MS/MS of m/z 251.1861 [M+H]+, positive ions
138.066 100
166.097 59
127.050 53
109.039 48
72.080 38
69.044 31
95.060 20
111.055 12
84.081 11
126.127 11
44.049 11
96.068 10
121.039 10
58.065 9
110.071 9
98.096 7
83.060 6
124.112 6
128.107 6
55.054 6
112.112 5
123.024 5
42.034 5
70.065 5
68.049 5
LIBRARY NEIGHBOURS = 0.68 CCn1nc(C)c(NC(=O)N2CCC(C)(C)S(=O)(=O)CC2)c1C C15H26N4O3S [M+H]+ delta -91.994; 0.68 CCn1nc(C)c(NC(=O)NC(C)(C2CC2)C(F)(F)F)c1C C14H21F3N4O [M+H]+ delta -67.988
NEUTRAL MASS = 250.1794
FORMULA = C13H22N4O
FRAGMENTS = 166.097 C8H12N3O+; 138.066 C6H8N3O+; 109.039 C5H5N2O+; 72.080 C4H10N+; 69.044 C3H5N2+
NAME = 3-cyclopropyl-3-ethyl-1-(1-ethyl-3,5-dimethyl-1H-pyrazol-4-yl)urea
SMILES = CCN(C(=O)Nc1c(C)nn(CC)c1C)C1CC1
INSTRUMENT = Orbitrap ID-X
COLLISION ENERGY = NCE 60
